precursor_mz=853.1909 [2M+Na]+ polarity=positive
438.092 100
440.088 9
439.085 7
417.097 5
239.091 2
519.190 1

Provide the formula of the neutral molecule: C20H21N3O3S2. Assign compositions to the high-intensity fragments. 438.092 C20H21N3NaO3S2+. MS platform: Bruker timsTOF Pro 2. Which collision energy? 20/40/60 eV combined.
